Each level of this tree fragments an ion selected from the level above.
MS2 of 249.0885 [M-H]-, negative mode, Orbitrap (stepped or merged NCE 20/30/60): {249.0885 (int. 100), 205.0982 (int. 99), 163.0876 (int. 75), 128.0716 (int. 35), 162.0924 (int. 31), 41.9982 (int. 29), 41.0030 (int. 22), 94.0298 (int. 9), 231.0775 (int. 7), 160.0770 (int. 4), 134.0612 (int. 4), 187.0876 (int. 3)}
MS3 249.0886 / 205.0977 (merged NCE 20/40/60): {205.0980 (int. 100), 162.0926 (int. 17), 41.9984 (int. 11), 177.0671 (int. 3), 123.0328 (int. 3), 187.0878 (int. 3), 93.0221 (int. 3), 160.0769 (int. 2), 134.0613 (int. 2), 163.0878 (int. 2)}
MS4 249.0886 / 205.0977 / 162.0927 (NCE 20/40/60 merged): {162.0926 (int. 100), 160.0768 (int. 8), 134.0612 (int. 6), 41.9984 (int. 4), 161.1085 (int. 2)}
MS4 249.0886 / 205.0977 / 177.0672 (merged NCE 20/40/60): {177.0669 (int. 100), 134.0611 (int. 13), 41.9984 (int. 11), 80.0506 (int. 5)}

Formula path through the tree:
C12H13N2O4-, minus CO2 gives C11H13N2O2-, minus CHNO gives C10H12NO-
C12H13N2O4-, minus CO2 gives C11H13N2O2-, minus C2H4 gives C9H9N2O2-
Question: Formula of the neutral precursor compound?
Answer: C12H14N2O4
Question: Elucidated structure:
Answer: O=C(O)C1CCCCN1C(=O)c1ccc(=O)[nH]c1
